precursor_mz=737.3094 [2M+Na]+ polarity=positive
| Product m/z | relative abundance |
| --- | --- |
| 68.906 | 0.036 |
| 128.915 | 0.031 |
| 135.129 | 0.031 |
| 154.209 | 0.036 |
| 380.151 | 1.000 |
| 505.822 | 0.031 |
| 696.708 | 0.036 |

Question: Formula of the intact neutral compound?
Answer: C20H24ClN3O
Question: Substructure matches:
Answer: amide; tertiary amine; benzene ring; pyridine; piperidine; aryl chloride
Question: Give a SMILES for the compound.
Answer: CN(C)CC1CCCCN1C(=O)c1cc(-c2ccccn2)ccc1Cl
Question: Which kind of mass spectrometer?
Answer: Bruker timsTOF Pro 2
Question: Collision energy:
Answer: 20 eV
Question: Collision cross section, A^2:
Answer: 270.2
